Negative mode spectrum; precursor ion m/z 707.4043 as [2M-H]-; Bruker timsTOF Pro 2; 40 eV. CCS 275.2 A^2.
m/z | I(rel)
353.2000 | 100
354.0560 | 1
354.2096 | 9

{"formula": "C20H26N4O2", "fragments": "353.2000 C20H25N4O2-"}
